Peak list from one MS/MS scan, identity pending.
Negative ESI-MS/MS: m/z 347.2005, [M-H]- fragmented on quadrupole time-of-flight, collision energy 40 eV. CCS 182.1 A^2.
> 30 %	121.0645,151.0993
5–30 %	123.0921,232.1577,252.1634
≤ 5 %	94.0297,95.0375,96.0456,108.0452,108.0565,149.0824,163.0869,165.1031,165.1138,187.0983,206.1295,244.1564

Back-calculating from [M-H]-, 347.2005 + 1.0073 yields a neutral mass of 348.2078 Da.
Mass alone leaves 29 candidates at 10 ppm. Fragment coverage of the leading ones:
C19H29ClN4 -0.9 ppm, 100%
C17H25FN6O +1.1 ppm, 100%
C20H24N6 +4.4 ppm, 100%
C17H28N6S -5.3 ppm, 100%
C19H28N2O4 +8.2 ppm, 100%
Tied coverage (C17H25FN6O / C20H24N6). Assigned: C17H25FN6O | +1.1 ppm | RDBE 8
Observed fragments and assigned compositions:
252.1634 C12H19FN5-, loss of C5H5NO
165.1031 C9H13N2O-, loss of C8H11FN4
151.0993 C7H11N4-, loss of C10H13FN2O
149.0824 C7H9N4-, loss of C10H15FN2O
123.0921 C7H11N2-, loss of C10H13FN4O
Likely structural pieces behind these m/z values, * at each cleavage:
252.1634 *N1CC(F)CC1CN(C)Cc1nc(C2CC2)n[nH]1
165.1031 *C1CC(*)N(Cc2cc(C)no2)C1
151.0993 *N(C)Cc1nc(C2CC2)n[nH]1
149.0824 *N(C)Cc1nc(C2CC2)n[nH]1
In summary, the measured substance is Cc1cc(CN2CC(F)CC2CN(C)Cc2nc(C3CC3)n[nH]2)on1, of composition C17H25FN6O.
